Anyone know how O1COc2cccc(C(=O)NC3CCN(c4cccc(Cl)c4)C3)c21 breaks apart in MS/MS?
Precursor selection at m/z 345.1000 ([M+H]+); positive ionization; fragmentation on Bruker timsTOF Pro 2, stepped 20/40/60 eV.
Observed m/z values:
strong (>30%): 149.023 345.100
medium (5-30%): 121.029 138.010 180.057
weak (<5%): 103.057 111.000
